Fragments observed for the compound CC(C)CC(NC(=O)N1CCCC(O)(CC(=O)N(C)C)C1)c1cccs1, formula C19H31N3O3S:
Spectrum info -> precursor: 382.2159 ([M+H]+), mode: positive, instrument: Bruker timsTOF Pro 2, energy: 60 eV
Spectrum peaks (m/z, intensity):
strong (>30%): 96.081 [C6H10N+] 97.011 [C5H5S+]
medium (5-30%): 72.045 [C3H6NO+] 99.007 195.113 [C10H15N2O2+]
weak (<5%): 111.026 [C6H7S+] 124.076 [C7H10NO+] 140.108 [C8H14NO+] 169.134 [C9H17N2O+] 213.124 [C10H17N2O3+]
CCS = 192.8
